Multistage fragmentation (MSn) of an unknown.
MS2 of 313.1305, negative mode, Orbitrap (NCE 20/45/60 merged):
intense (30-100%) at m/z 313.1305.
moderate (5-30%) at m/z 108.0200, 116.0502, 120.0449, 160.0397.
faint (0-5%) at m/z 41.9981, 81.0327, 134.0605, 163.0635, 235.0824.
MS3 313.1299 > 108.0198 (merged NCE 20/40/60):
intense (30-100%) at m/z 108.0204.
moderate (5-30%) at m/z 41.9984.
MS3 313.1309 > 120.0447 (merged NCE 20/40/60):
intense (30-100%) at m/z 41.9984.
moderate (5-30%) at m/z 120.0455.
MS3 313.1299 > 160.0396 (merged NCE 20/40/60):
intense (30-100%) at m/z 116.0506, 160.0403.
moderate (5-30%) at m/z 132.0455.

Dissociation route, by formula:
C16H17N4O3- -(C12H15NO2)-> C4H2N3O-
C16H17N4O3- -(C9H11N3O2)-> C7H6NO-
C16H17N4O3- -(C7H11N3O)-> C9H6NO2-
Question: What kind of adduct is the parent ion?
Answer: [M-H]-
Question: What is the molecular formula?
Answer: C16H18N4O3
Question: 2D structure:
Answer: O=C(CNC(=O)c1ccccc1)Nc1cnn(C2CCOC2)c1
